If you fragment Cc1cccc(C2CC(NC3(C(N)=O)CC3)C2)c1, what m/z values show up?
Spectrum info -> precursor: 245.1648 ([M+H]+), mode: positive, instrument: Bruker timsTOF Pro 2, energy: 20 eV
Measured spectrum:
>30%	145.102
5-30%	84.044; 105.070; 117.070; 130.078; 158.097; 183.118; 200.144; 245.166
<5%	101.071; 143.086; 159.104; 168.093; 228.139
CCS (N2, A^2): 161.1
